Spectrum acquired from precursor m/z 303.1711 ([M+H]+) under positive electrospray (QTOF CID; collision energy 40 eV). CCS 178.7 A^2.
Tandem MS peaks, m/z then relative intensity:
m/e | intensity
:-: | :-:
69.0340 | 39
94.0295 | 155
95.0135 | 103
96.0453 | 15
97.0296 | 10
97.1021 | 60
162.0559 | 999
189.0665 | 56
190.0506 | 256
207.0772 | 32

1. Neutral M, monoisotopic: 302.1630
2. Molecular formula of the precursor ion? C17H23N2O3+
3. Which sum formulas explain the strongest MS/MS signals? 207.0772 C10H11N2O3+, 190.0506 C10H8NO3+, 189.0665 C10H9N2O2+, 162.0559 C9H8NO2+, 97.1021 C7H13+, 94.0295 C5H4NO+, 69.0340 C4H5O+
4. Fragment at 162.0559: C9H8NO2+
5. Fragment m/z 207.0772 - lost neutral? C7H12
6. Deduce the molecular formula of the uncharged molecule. C17H22N2O3
7. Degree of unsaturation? 8
8. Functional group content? amide, furan
9. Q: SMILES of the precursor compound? Cc1oc(-c2ccco2)nc1CC(=O)NC1CCC(C)CC1
10. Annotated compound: 2-[2-(furan-2-yl)-5-methyl-1,3-oxazol-4-yl]-N-[(1r,4r)-4-methylcyclohexyl]acetamide
